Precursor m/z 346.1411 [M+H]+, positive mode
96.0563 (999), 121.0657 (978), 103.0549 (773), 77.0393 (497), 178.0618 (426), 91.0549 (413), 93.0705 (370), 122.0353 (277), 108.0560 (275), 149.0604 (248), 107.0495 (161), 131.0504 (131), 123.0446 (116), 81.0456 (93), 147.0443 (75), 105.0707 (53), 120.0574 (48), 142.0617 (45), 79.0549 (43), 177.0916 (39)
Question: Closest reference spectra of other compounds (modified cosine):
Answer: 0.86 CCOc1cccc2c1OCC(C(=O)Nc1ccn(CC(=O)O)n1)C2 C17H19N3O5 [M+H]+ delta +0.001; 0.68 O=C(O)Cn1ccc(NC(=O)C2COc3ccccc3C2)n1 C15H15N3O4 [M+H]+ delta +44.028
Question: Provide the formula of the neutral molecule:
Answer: C17H19N3O5
Question: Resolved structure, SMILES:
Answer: CCOc1ccc2c(c1)CC(C(=O)Nc1ccn(CC(=O)O)n1)CO2
Question: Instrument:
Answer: Bruker timsTOF Pro 2
Question: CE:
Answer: 60 eV
